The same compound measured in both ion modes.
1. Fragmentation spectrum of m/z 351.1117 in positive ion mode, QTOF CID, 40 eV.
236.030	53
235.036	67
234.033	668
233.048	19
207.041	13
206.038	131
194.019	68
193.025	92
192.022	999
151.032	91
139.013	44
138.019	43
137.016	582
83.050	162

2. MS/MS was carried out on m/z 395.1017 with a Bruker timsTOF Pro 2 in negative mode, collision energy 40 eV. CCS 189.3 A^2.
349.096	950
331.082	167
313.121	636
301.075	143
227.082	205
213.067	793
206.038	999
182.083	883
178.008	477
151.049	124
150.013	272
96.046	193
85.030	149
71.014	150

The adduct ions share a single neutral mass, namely 350.1044 from 351.1117 as [M+H]+; 350.1035 from 395.1017 as [M+HCOO]-.
Question: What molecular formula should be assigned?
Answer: C17H19ClN2O4
Question: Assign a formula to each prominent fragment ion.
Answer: from the [M+H]+ precursor, 234.033 C12H9ClNO2+; 206.038 C11H9ClNO+; 192.022 C10H7ClNO+; 83.050 C5H7O+
Question: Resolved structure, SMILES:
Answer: O=C(CCc1ncc(-c2ccccc2Cl)o1)NCC1(O)CCOC1
Question: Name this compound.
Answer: 3-[5-(2-chlorophenyl)-1,3-oxazol-2-yl]-N-[(3-hydroxyoxolan-3-yl)methyl]propanamide
